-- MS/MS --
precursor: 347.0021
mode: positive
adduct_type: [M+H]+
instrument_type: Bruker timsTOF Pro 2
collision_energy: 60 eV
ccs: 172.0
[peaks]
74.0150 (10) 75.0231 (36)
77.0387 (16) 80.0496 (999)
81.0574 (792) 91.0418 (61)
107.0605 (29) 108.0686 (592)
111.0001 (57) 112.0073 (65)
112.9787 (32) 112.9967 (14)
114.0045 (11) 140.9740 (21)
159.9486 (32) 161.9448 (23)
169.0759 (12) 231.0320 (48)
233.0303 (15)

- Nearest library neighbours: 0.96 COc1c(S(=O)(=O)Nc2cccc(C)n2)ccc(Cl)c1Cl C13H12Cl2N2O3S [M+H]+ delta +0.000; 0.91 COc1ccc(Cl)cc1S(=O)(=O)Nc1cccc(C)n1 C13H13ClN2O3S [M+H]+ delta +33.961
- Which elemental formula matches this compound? C13H12Cl2N2O3S
- Peak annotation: 111.0001 C6H4Cl+; 108.0686 C6H8N2+; 91.0418 C6H5N+; 80.0496 C5H6N+; 75.0231 C6H3+
- Putative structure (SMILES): Cc1cccc(NS(=O)(=O)c2cc(Cl)c(OC)cc2Cl)n1
